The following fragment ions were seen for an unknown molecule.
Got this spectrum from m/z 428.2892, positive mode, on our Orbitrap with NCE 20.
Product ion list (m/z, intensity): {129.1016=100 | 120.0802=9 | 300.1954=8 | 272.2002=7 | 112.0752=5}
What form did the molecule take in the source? [M+H]+
Formula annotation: C25H37N3O3
Which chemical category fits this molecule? Organic acids and derivatives / Carboxylic acids and derivatives
What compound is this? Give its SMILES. CC(C)C1CCC(C(=O)NC(Cc2ccccc2)C(=O)N2CCC(C(N)=O)CC2)CC1
